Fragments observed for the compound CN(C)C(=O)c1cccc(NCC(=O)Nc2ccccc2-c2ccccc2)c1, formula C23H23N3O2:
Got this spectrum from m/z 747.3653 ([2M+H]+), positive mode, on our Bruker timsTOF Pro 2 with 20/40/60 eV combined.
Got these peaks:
{170.0968, 0.050}|{177.1029, 0.905}|{301.1340, 0.038}|{329.1283, 0.294}|{374.1865, 1.000}
CCS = 263.8
